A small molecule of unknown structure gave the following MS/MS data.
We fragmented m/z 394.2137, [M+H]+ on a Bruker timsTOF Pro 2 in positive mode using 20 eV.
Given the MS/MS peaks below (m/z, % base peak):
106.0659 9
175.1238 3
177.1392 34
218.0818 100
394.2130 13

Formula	C23H27N3O3
Groups	carboxylic acid; amide; tertiary amine; aniline nitrogen; benzene ring; piperazine
Smiles	Cc1cccc(N2CCN(Cc3ccc(NC(=O)C4CC4C(=O)O)cc3)CC2)c1
